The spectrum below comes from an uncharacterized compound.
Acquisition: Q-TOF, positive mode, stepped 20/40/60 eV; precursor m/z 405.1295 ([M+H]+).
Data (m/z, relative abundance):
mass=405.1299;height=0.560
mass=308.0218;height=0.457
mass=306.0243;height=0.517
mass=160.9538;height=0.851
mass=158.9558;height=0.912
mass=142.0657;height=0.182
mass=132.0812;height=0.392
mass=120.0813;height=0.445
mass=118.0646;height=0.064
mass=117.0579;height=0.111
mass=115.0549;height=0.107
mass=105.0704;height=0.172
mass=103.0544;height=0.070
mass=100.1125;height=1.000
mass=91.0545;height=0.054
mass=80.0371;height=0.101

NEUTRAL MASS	404.1212
PRECURSOR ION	C19H26BrN4O+
FRAGMENTS	306.0243 C13H13BrN3O+; 158.9558 C4H4BrN2+; 132.0812 C9H10N+; 120.0813 C8H10N+; 100.1125 C6H14N+
FORMULA	C19H25BrN4O
RDBE	9
GROUPS	amide; tertiary amine; benzene ring; piperidine; pyrazole; aryl bromide
SMILES	CC1CCN(C(CNC(=O)Cn2cc(Br)cn2)c2ccccc2)CC1
